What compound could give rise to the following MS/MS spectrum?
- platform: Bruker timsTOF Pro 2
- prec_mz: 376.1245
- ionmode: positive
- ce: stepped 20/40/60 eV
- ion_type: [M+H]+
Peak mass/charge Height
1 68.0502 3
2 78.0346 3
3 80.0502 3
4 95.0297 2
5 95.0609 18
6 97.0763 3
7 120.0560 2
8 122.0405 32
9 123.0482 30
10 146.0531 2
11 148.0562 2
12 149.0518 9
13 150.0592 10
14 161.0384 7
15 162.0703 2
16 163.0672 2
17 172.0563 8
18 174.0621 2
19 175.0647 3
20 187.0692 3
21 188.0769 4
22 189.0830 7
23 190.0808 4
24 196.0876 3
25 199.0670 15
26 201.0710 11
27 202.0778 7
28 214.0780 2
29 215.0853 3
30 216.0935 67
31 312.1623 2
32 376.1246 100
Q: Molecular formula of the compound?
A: C17H18FN5O2S
Q: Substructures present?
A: sulfonamide, benzene ring, pyrazole, aryl fluoride
Q: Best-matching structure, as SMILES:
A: Cc1c(S(=O)(=O)Nc2c(-c3cccc(F)c3)n[nH]c2C2CC2)cnn1C
